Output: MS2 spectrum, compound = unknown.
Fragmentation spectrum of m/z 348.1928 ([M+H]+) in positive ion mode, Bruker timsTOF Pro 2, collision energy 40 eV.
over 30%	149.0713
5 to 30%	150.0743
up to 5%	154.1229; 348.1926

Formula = C18H25N3O4
Smiles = C1(C2CCN(C(=O)c3cc(C4CC4)n(C)n3)CC2)CCC(C(=O)O)O1
